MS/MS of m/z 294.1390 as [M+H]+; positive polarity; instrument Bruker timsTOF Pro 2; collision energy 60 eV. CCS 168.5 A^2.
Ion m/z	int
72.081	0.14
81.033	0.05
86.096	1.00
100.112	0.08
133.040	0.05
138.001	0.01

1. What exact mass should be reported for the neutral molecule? 293.1310
2. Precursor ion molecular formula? C13H20N5OS+
3. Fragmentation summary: 100.112 C6H14N+, 86.096 C5H12N+, 72.081 C4H10N+
4. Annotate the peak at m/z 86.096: C5H12N+
5. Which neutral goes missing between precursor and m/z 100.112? C7H6N4OS
6. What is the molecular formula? C13H19N5OS
7. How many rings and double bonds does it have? 7
8. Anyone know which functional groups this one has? phenol, tertiary amine, thioether, benzene ring
9. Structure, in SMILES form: CCN(CC)CCSc1nnnn1-c1ccc(O)cc1
